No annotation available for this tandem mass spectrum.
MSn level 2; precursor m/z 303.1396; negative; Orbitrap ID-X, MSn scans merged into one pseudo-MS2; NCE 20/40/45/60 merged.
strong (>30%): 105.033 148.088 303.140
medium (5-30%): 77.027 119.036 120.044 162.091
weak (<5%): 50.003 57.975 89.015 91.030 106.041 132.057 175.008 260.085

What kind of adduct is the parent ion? [M-H]-
Uncharged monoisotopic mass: 304.1470
Annotate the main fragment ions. 260.085 C11H12N6S-
Based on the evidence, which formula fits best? C14H20N6S
Rings/DBs: 8
Q: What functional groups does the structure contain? pyrazole
Give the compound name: 3-tert-butyl-6-(3-isobutyl-1H-pyrazol-5-yl)[1,2,4]triazolo[3,4-b][1,3,4]thiadiazole
Translate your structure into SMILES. CC(C)Cc1cc(-c2nn3c(C(C)(C)C)nnc3s2)n[nH]1
